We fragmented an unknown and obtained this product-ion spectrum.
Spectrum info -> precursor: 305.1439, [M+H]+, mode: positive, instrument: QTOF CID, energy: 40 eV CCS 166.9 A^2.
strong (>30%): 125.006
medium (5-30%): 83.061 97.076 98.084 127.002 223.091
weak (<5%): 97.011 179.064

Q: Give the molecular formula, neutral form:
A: C15H20N4OS
Q: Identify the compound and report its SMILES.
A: c1csc(C(=O)N2CCN(C)C(c3nccn3C)C2)c1C
